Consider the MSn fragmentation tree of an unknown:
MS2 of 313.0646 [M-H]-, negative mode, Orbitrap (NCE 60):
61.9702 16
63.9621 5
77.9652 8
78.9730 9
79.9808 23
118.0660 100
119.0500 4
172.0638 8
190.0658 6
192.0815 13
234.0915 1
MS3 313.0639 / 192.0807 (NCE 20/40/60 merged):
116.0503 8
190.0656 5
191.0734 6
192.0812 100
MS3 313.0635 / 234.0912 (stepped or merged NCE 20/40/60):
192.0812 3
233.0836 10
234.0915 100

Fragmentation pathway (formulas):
C16H13N2O3S-, minus C2H3NO3S gives C14H10N-
C16H13N2O3S-, minus HNO2S gives C16H12NO-
1. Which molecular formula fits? C16H14N2O3S
2. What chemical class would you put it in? Benzene and substituted derivatives / Benzenesulfonamides
3. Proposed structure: O=S(N)(=O)c1ccc(-c2c(-c3ccccc3)noc2C)cc1
4. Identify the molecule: Valdecoxib
